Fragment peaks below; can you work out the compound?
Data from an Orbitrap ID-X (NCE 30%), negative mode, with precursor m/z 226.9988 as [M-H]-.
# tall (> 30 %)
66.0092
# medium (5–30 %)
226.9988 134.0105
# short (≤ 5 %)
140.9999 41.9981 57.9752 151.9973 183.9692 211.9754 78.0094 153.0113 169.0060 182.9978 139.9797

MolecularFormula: C5H4N6O3S. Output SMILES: CSc1nc2nnc([N+](=O)[O-])c(=O)n2[nH]1. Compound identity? Riamilovir.
